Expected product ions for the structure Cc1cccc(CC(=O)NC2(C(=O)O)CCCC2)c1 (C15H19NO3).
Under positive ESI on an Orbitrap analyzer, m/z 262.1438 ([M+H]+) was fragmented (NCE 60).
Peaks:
big peaks, above 30% of base peak: m/z 84.0804 105.0695
mid-size peaks, 5-30%: m/z 67.0539 79.0539
small peaks, below 5%: m/z 95.0488 103.0538
